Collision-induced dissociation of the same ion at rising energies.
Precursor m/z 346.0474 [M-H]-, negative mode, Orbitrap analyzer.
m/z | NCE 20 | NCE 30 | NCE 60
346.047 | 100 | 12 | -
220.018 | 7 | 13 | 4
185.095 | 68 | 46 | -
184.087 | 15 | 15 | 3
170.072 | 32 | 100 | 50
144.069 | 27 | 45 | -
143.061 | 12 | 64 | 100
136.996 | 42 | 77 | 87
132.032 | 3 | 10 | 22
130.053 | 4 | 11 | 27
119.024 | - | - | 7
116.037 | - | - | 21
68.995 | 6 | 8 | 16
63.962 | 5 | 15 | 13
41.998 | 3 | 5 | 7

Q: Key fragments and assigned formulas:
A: 220.018 C9H6N3O2S-, 136.996 C3F3N2O-, 116.037 C7H4N2-, 68.995 CF3-, 63.962 O2S-
Q: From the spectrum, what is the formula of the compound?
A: C13H12F3N3O3S
Q: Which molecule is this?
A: N-(1-methylcyclopropyl)-4-[5-(trifluoromethyl)-1,2,4-oxadiazol-3-yl]benzene-1-sulfonamide
Q: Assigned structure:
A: CC1(NS(=O)(=O)c2ccc(-c3noc(C(F)(F)F)n3)cc2)CC1
